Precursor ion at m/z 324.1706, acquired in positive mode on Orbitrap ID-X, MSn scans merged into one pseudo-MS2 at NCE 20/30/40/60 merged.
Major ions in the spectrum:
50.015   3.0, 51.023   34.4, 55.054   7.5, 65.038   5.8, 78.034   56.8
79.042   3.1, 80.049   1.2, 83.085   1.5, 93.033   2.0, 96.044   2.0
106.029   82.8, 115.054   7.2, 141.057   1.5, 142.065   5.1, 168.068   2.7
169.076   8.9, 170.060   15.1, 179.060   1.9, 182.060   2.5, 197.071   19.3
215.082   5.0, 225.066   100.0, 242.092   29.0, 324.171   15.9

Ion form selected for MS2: [M+H]+
Suggest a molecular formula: C19H21N3O2
Best-matching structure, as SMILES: C1(NC(=O)c2cccc(NC(=O)c3cccnc3)c2)CCCCC1
